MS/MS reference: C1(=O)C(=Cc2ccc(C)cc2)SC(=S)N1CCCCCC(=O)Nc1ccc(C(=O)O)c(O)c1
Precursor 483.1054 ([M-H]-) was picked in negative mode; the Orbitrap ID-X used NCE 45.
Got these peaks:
- MODERATE, 5-30%: 263.0852, 115.0549, 134.0244, 175.0218, 245.0746, 247.1083, 240.0846
- INTENSE, 30-100%: 57.9752
